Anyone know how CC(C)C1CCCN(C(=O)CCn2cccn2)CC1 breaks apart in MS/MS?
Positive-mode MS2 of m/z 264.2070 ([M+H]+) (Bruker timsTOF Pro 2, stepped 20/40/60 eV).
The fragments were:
123.0562 323
142.1596 80
196.1705 999
264.2080 183
